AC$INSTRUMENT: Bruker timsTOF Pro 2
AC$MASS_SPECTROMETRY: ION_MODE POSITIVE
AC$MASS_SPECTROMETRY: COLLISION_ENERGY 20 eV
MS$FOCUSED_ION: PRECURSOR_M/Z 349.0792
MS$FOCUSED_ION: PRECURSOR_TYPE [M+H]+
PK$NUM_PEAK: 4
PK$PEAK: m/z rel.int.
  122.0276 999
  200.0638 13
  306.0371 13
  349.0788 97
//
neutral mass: 348.0711
formula: C14H18ClFN2O3S
fragments: 122.0276 C3H8NO2S+
smiles: Cc1c(F)cc(Cl)c2c1CCCN2C(=O)CN(C)S(C)(=O)=O
name: N-[2-(8-chloro-6-fluoro-5-methyl-1,2,3,4-tetrahydroquinolin-1-yl)-2-oxoethyl]-N-methylmethanesulfonamide
